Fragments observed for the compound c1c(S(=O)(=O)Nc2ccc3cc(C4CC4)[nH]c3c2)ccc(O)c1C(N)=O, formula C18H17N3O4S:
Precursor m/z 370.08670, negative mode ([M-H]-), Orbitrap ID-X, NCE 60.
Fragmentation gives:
High (>30%): [135.03247	136.04027]
Mid (5-30%): [41.99815	91.01864	93.03429	118.02969	119.01366	138.01953	151.02747]
Low (<5%): [84.00879	95.01352	123.00863	182.97571	200.00221]
